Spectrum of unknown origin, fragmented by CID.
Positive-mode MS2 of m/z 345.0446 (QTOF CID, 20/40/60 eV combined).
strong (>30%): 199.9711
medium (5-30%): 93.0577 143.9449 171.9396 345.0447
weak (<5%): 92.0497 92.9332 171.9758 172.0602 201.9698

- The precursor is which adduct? [M+H]+
- Deduce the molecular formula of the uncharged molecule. C13H17BrN2O4
- In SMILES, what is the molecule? CCn1cc(Br)cc1C(=O)N1CCC(OC)(C(=O)O)C1
